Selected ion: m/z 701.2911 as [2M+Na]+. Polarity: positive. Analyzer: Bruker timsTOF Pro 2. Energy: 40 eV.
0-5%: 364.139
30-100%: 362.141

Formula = C17H25NO4S
Precursor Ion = C34H50N2NaO8S2+
Rdbe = 6
